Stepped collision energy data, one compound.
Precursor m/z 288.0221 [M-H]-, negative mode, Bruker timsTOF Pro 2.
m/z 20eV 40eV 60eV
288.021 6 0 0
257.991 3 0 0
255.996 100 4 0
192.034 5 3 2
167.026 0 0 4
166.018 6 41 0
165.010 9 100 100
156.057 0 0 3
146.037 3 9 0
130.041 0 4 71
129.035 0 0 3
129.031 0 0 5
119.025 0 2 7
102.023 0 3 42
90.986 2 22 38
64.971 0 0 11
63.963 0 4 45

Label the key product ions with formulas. 255.996 C9H7ClN3O2S-; 166.018 C7H5ClN3-; 130.041 C7H4N3-; 90.986 C2H3O2S-; 64.971 HO2S-; 63.963 O2S-. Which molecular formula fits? C10H12ClN3O3S. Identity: N-(4-chloro-1H-indazol-7-yl)-2-methoxyethane-1-sulfonamide. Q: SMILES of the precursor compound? c12[nH]ncc1c(Cl)ccc2NS(=O)(=O)CCOC.
